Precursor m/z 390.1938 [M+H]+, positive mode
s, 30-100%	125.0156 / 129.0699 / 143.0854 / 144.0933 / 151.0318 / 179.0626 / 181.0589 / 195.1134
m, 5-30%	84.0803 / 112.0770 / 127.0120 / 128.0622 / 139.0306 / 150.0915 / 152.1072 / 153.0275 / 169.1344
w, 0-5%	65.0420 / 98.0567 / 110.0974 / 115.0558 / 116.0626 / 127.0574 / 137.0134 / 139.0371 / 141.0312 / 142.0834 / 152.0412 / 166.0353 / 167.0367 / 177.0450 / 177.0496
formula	C21H28ClN3O2
fragments	195.1134 C10H15N2O2+; 179.0626 C11H12Cl+; 151.0318 C9H8Cl+; 144.0933 C11H12+; 143.0854 C11H11+
groups	lactam; urea; benzene ring; piperidine; aryl chloride
smiles	CC1CC1C(NC(=O)N1CCCCC1C1CNC(=O)C1)c1ccc(Cl)cc1
instrument	Bruker timsTOF Pro 2
collision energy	40 eV
ccs	191.7
